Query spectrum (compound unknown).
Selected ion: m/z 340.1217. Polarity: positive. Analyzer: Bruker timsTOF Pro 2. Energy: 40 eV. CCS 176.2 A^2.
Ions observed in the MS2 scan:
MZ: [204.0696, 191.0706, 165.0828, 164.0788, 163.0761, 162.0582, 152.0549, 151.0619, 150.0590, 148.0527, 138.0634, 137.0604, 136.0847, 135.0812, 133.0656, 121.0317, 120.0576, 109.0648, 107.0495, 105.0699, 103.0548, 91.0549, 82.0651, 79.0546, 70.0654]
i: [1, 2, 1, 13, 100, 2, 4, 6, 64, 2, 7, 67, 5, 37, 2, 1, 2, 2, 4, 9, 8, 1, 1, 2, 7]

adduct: [M+H]+
formula: C16H21NO5S
smiles: COc1ccc2c(c1)OCC(C(=O)N1CCC(S(C)(=O)=O)C1)C2
